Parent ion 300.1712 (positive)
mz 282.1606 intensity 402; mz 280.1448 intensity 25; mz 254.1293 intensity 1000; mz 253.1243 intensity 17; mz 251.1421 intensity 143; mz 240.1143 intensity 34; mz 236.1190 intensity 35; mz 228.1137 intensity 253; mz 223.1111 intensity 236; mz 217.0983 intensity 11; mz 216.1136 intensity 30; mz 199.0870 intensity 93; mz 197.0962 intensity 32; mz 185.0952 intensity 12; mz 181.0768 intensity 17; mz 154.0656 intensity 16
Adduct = [M+H]+
Neutral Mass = 299.1634
Formula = C17H21N3O2
Smiles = OCCc1cccc(-c2cnc(N3CCCC(O)C3)nc2)c1
Instrument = Bruker timsTOF Pro 2
Collision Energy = 40 eV
Ccs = 178.3
